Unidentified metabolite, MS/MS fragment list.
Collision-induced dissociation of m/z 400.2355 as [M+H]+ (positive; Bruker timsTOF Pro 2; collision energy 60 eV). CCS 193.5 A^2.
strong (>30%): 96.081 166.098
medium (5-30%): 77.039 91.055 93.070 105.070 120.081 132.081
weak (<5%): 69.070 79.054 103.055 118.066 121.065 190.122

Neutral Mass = 399.2270
Precursor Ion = C21H30N5O3+
Fragments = 166.098 C8H12N3O+; 132.081 C9H10N+; 120.081 C8H10N+; 118.066 C8H8N+; 105.070 C8H9+; 93.070 C7H9+; 91.055 C7H7+; 77.039 C6H5+
Diagnostic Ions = 91.055 = benzyl/tropylium, 77.039 = phenyl
Formula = C21H29N5O3
Rdbe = 10
Groups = amide, tertiary amine, benzene ring, morpholine
Smiles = O=C(Cn1nc2n(c1=O)CCCCC2)NCc1ccccc1CN1CCOCC1
